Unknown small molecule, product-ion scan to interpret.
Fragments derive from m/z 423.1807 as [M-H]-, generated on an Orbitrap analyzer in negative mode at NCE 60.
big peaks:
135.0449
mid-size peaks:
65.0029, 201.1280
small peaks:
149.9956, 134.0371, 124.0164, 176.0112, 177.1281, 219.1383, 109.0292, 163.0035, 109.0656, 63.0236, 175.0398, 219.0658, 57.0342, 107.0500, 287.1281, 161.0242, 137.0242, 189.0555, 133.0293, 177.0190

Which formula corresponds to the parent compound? C25H28O6. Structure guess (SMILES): CC(C)=CCCC(C)=CCc1c(O)cc2c(c1O)C(=O)CC(c1ccc(O)c(O)c1)O2. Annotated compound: Nymphaeol a.
